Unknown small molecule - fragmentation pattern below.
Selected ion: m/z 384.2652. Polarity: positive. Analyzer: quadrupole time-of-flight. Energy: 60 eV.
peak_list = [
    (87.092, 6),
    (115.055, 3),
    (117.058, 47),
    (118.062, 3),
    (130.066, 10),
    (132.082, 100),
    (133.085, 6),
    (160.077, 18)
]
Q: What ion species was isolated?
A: [M+H]+
Q: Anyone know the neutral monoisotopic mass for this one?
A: 383.2573
Q: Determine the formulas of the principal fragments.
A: 160.077 C10H10NO+; 132.082 C9H10N+; 130.066 C9H8N+; 117.058 C8H7N+; 87.092 C4H11N2+
Q: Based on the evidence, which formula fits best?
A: C23H33N3O2
Q: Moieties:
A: amide, pyridine, piperazine
Q: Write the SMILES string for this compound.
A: O=C(CCC1CCCCC1)N1CCN(C(=O)C2CCCc3cccnc32)CC1
Q: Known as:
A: 3-cyclohexyl-1-[4-(5,6,7,8-tetrahydroquinoline-8-carbonyl)piperazin-1-yl]propan-1-one
